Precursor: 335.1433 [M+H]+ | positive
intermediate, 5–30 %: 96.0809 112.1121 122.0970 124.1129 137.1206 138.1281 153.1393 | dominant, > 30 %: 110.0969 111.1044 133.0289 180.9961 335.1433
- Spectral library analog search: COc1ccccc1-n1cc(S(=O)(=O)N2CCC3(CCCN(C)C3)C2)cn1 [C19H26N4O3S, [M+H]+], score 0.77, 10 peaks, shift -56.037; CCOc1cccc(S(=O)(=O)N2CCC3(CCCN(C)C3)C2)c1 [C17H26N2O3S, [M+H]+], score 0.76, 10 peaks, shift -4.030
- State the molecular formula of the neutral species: C17H22N2O3S
- SMILES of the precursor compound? CN1CCCC2(CCN(S(=O)(=O)c3cc4ccccc4o3)C2)C1
- Instrument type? Bruker timsTOF Pro 2
- Collision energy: 40 eV
- CCS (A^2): 181.0
